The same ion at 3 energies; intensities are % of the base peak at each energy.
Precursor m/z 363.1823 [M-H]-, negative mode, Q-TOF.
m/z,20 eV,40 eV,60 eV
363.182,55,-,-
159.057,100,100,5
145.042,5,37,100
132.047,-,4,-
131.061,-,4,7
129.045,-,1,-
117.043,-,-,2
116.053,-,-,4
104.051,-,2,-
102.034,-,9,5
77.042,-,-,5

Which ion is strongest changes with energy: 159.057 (C9H7N2O-) at the low end, 145.042 (C8H5N2O-) at the high end.
Q: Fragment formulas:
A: 159.057 C9H7N2O-, 145.042 C8H5N2O-
Q: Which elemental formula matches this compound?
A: C21H24N4O2
Q: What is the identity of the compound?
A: N-{3-[ethyl(phenyl)amino]propyl}-2-(4-oxo-3,4-dihydroquinazolin-3-yl)acetamide
Q: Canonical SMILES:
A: c1cccc(N(CC)CCCNC(=O)Cn2cnc3ccccc3c2=O)c1
